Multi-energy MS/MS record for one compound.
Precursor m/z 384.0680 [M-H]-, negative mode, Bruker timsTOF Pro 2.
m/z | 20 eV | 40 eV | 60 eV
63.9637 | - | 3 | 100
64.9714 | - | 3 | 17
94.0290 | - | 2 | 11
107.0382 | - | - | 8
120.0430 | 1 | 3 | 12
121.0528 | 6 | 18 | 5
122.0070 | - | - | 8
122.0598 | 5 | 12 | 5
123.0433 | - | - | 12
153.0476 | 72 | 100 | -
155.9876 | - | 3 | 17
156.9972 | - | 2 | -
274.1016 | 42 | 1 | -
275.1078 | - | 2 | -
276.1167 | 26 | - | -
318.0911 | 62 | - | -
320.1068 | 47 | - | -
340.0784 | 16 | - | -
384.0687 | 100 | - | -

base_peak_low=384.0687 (C17H19ClNO5S-); base_peak_high=63.9637 (O2S-)
FORMULA	C17H20ClNO5S
SMILES	CC(C)(C(=O)N1CC2(C1)C(C(=O)O)CCS2(=O)=O)c1cccc(Cl)c1
NAME	2-[2-(3-chlorophenyl)-2-methylpropanoyl]-5,5-dioxo-5lambda6-thia-2-azaspiro[3.4]octane-8-carboxylic acid
